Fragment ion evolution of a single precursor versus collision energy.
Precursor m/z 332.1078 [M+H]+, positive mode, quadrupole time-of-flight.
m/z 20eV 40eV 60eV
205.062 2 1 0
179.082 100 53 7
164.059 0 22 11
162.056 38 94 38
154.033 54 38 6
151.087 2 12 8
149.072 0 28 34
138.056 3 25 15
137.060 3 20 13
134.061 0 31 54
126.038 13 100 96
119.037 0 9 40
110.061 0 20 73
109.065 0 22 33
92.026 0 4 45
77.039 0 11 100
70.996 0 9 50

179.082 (C9H11N2O2+) rules the low-energy spectrum, and 77.039 (C6H5+) rules the high-energy one.
{"formula": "C16H17N3O3S", "smiles": "CCc1nc(Cc2nc(COc3ccc(OC)cc3)no2)cs1", "name": "5-[(2-ethyl-1,3-thiazol-4-yl)methyl]-3-[(4-methoxyphenoxy)methyl]-1,2,4-oxadiazole"}
